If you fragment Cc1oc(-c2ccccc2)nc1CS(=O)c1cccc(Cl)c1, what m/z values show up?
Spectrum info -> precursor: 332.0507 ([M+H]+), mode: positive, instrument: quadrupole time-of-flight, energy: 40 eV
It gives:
104.049 = 0.43
104.052 = 0.11
172.076 = 1.00
173.084 = 0.15
Ion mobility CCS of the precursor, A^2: 169.3
